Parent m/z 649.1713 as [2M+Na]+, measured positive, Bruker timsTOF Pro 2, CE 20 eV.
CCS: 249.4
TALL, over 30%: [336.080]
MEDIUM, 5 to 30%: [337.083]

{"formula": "C13H16FN3O3S", "precursor_ion": "C26H32F2N6NaO6S2+"}
